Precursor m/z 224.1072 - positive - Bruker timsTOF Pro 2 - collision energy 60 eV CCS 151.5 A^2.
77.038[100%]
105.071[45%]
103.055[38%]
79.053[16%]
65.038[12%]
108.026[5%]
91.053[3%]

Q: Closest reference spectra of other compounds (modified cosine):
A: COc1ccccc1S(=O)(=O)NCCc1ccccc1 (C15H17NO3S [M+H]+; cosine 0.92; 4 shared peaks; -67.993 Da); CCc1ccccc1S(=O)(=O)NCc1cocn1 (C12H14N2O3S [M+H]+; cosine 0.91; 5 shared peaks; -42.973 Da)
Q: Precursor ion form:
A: [M+H-NH3]+
Q: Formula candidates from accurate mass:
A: C7H18ClFN6 (-0.3 ppm), C15H16N2O (+0.9 ppm), C12H17FN2O2 (-3.9 ppm), C10H16F4N2 (+6.3 ppm); 9 CHNOPSFCl formulas within 10 ppm
Q: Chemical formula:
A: C15H16N2O
Q: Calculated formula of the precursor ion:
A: C15H14NO+
Q: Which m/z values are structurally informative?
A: 91.053 = benzyl/tropylium, 77.038 = phenyl
Q: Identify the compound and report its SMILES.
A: Cc1ccccc1CNc1ccc(C(N)=O)cc1
